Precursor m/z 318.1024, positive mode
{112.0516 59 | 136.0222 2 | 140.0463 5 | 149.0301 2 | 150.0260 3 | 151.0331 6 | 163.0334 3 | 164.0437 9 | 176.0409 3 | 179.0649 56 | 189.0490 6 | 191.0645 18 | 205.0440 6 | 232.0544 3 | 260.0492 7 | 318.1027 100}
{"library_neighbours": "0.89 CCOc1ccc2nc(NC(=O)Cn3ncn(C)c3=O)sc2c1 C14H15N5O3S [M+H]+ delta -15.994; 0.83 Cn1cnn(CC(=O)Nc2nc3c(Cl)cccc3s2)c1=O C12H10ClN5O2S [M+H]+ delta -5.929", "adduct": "[M+H]+", "formula": "C14H15N5O2S", "smiles": "n1cn(C)c(=O)n1CC(=O)Nc1nc2ccc(CC)cc2s1", "instrument": "Bruker timsTOF Pro 2", "collision_energy": "stepped 20/40/60 eV", "ccs": "173.5"}
